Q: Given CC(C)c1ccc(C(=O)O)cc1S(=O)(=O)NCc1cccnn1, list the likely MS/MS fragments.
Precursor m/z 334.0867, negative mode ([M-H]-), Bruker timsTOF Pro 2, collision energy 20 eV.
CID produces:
78.9738, 2 "HNO2S-" | 79.9817, 4 "H2NO2S-" | 172.0189, 21 "C5H6N3O2S-" | 198.1282, 3 | 227.0385, 44 "C10H11O4S-" | 231.0215, 3 | 249.0708, 7 | 260.0749, 17 | 262.0913, 92 | 290.0970, 34 "C14H16N3O2S-" | 334.0872, 100 "C15H16N3O4S-"
CCS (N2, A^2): 172.2
